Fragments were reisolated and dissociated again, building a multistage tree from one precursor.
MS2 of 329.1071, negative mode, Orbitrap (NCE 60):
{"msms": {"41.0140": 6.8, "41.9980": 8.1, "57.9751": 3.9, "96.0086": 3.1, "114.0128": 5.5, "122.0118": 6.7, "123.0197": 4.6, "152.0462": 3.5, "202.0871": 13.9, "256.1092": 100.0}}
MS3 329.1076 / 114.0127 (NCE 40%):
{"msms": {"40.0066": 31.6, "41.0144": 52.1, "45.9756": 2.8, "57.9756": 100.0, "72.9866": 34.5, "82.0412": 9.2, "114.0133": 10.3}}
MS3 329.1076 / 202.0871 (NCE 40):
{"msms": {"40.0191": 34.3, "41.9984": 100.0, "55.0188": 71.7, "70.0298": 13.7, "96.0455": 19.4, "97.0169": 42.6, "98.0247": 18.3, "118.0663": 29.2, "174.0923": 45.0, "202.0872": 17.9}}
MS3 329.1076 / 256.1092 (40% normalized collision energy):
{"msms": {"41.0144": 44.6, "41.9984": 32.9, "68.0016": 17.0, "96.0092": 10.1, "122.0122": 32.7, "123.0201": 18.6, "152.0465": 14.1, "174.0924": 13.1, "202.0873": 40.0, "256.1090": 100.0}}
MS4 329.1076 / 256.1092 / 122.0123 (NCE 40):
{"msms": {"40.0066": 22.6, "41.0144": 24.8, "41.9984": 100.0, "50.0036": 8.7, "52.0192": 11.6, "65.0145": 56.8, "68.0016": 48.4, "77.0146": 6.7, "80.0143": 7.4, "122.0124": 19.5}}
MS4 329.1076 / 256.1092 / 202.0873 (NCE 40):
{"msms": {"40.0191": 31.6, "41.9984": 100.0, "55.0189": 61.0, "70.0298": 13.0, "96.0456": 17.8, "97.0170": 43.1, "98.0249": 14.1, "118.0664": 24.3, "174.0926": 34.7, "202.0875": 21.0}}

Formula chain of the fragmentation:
C16H17N4O2S-, minus C13H13NO2 gives C3H4N3S-
C16H17N4O2S-, minus C4H5N3S gives C12H12NO2-
Q: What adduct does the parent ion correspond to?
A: [M-H]-
Q: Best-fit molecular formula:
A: C16H18N4O2S
Q: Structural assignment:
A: Cc1nnc(NC(=O)C2CC(=O)N(C(C)c3ccccc3)C2)s1
